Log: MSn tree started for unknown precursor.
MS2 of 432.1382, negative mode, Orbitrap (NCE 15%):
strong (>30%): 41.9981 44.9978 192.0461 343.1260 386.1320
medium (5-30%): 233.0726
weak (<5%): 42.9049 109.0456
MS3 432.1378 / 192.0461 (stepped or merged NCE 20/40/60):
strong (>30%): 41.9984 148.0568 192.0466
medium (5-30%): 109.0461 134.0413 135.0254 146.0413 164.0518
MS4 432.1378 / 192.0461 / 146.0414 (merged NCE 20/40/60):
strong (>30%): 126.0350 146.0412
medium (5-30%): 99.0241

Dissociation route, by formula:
C21H20F2N3O5-, minus C11H13FN2O3 gives C10H7FNO2-, minus CH2O2 gives C9H5FN-
1. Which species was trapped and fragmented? [M+HCOO]-
2. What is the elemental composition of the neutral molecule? C20H19F2N3O3
3. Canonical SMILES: O=C(Cc1cccc(F)c1)NCC(=O)N1CCNC(=O)C1c1ccccc1F
